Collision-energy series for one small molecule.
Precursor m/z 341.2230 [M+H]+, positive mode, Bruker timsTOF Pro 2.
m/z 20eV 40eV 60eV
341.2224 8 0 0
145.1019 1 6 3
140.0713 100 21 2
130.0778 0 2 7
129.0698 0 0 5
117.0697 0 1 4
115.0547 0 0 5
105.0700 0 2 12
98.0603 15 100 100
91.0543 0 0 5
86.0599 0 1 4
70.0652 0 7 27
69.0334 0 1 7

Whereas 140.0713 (C7H10NO2+) is the most intense fragment under gentle conditions, 98.0603 (C5H8NO+) prevails under harsh ones.
FRAGMENTS: 140.0713 C7H10NO2+, 105.0700 C8H9+, 98.0603 C5H8NO+, 70.0652 C4H8N+
FORMULA: C21H28N2O2
SMILES: C(=O)(CCN1CCCC1=O)N(C1CC1)C1CC(c2ccccc2C)C1
